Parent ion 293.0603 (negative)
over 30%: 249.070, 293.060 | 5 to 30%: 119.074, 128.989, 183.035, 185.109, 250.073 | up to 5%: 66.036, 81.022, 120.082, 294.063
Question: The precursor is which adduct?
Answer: [M-H]-
Question: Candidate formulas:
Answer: C7H13F3N2O7 (+0.3 ppm), C13H14N2O4S (+0.5 ppm), C8H14F4N2O3S (+4.9 ppm); 57 CHNOPSFCl formulas within 10 ppm
Question: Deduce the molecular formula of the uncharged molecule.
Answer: C13H14N2O4S
Question: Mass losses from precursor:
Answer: CO2 (carbon dioxide) to 249.070
Question: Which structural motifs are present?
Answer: carboxylic acid; aniline nitrogen; sulfonamide; benzene ring
Question: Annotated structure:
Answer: CCc1cccc(NS(=O)(=O)c2c[nH]c(C(=O)O)c2)c1
Question: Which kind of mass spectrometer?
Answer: Bruker timsTOF Pro 2
Question: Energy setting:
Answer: 20 eV
Question: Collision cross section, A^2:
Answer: 162.0
